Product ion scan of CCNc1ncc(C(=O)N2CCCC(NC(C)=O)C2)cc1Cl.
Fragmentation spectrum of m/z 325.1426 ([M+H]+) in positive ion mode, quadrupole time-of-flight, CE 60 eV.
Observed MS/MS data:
[72.9850,5]  [76.0199,4]  [91.0301,6]  [92.0384,6]  [92.0499,3]  [99.9961,68]  [111.9958,15]  [119.0617,4]  [127.0065,100]  [128.0275,3]  [140.0146,5]  [155.0013,31]  [155.0385,8]  [183.0327,60]
